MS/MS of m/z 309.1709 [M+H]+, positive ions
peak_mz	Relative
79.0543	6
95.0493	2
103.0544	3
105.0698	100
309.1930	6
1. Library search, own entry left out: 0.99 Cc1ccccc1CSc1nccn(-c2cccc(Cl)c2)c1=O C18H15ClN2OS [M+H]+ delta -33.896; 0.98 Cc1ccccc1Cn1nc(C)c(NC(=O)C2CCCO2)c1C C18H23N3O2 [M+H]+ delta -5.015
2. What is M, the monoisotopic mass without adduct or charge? 308.1637
3. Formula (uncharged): C18H20N4O
4. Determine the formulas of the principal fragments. 105.0698 C8H9+, 103.0544 C8H7+, 79.0543 C6H7+
5. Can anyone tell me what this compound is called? N-[(4-METHYLPHENYL)METHYL]-7-(PROPAN-2-YL)PYRAZOLO[1,5-A]PYRIMIDINE-5-CARBOXAMIDE
6. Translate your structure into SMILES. Cc1ccc(CNC(=O)c2cc(C(C)C)n3nccc3n2)cc1
7. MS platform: Orbitrap ID-X
8. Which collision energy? stepped or merged NCE 15/20/30/60
